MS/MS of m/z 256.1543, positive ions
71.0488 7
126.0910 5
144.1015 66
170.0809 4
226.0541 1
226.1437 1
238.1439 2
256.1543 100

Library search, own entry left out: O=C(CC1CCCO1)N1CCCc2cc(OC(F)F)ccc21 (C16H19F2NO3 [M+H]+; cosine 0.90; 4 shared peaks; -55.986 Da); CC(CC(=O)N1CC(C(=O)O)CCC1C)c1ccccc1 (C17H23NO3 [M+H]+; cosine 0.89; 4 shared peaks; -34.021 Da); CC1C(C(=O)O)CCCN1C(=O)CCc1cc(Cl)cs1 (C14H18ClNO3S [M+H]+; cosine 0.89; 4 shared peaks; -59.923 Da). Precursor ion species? [M+H]+. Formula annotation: C13H21NO4. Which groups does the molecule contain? carboxylic acid; amide; piperidine. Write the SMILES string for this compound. OC(=O)CC1CCN(C(=O)CC2CCCO2)CC1. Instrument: Orbitrap ID-X. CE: 20% (normalized).
